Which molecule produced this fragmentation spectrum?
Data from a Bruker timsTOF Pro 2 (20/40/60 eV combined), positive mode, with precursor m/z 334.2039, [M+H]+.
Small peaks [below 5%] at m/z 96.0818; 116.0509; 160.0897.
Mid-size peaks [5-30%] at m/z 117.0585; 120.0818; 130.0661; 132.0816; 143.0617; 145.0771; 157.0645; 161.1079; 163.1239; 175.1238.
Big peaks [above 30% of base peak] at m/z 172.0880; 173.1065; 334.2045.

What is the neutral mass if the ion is [M+H]+? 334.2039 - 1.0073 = 333.1966 Da.
My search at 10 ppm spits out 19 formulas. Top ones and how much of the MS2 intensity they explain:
C17H24FN5O +0.4 ppm, 83%
C19H28ClN3 -1.7 ppm, 83%
C20H23N5 +3.8 ppm, 81%
C17H27N5S -6.3 ppm, 81%
C19H27NO4 +7.8 ppm, 45%
Rather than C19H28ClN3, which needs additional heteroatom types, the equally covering C20H23N5 is selected (+3.8 ppm, RDBE 12).
MS2 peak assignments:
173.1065 C11H13N2+, loss of C9H11N3
172.0880 C10H10N3+, loss of C10H14N2
157.0645 C9H7N3+, loss of C11H17N2
145.0771 C9H9N2+, loss of C11H15N3
132.0816 C9H10N+, loss of C11H14N4
130.0661 C9H8N+, loss of C11H16N4
120.0818 C8H10N+, loss of C12H14N4
It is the C20H23N5 compound drawn as Cc1cccc2c(NCC3CCN(C)C3c3cccnc3)ncnc12.
